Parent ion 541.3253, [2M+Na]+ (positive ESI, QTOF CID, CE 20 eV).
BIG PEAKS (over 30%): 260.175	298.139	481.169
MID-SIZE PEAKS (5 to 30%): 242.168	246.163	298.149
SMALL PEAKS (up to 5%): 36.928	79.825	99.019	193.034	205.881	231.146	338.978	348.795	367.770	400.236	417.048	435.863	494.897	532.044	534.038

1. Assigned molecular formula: C15H21N3O
2. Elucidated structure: CCC(C)(O)Cc1cn(-c2c(C)cccc2C)nn1
